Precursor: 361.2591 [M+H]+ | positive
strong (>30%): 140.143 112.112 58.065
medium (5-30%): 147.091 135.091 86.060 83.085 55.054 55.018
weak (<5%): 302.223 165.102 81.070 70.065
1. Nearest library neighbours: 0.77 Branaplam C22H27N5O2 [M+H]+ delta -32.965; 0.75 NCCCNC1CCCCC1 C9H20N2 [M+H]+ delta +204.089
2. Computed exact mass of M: 360.2525
3. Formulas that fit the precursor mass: C15H33ClN8 (+0.4 ppm), C19H36O6 (+1.8 ppm), C20H32N4O2 (-2.0 ppm); 9 CHNOPSFCl formulas within 5 ppm
4. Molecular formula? C20H32N4O2
5. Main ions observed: 140.143 C9H18N+; 112.112 C7H14N+; 86.060 C4H8NO+; 83.085 C6H11+; 58.065 C3H8N+
6. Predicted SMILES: CC(C(=O)N(C)C1CCCCC1)n1cnc2c1CCNC21CCOCC1
7. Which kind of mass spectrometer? Orbitrap ID-X
8. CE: NCE 60%
